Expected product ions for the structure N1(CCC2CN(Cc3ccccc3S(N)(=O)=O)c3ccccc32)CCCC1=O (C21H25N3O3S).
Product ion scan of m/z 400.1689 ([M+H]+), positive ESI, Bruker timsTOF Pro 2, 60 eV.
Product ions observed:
91.055 11
98.060 96
112.076 11
117.058 38
118.066 84
119.073 53
130.066 46
132.081 100
144.081 96
204.081 12
206.096 17
218.097 13
Collision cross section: 185.3
